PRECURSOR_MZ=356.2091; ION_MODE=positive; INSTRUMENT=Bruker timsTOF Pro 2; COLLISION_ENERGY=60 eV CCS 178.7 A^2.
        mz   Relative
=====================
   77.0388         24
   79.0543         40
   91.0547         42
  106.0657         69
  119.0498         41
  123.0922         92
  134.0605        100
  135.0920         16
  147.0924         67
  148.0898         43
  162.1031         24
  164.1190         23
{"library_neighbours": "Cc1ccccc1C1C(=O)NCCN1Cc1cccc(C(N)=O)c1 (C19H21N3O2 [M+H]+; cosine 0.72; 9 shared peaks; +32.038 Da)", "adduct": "[M+H]+", "formula": "C19H25N5O2", "precursor_ion": "C19H26N5O2+", "diagnostic_ions": "91.0547 = benzyl/tropylium; 77.0388 = phenyl", "smiles": "Cc1nn(C)c(C)c1C1C(NCc2cccc(C(N)=O)c2)CC(=O)N1C"}
